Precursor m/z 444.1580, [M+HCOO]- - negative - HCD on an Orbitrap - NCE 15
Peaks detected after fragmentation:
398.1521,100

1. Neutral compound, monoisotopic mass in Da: 399.1594
2. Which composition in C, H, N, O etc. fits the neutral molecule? C21H22FN3O4
3. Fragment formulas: 398.1521 C21H21FN3O4-
4. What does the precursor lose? CH2O2 (formic acid from the adduct) to 398.1521
5. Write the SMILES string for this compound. NC(=O)C1(CNC(=O)c2cccc(NC(=O)c3ccc(F)cc3)c2)CCOCC1
